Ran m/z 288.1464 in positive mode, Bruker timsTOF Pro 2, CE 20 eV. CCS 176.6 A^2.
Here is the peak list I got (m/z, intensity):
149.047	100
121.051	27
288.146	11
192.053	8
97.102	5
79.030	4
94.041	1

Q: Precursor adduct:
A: [M+H]+
Q: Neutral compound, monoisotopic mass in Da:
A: 287.1382
Q: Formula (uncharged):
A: C14H17N5O2
Q: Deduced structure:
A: CC1(CNC(=O)c2nc(-c3cnccn3)no2)CCCC1
Q: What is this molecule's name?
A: N-[(1-methylcyclopentyl)methyl]-3-(pyrazin-2-yl)-1,2,4-oxadiazole-5-carboxamide
